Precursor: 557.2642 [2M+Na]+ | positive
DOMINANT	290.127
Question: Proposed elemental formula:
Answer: C16H17N3O
Question: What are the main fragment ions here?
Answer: 290.127 C16H17N3NaO+
Question: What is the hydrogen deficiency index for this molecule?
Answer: 10
Question: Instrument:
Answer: Bruker timsTOF Pro 2
Question: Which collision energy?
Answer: 20 eV
Question: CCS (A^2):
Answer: 233.8
